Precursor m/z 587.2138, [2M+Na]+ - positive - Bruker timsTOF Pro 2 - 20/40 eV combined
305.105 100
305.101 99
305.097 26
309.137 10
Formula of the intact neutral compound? C15H14N4O2. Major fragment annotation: 305.101 C15H14N4NaO2+.
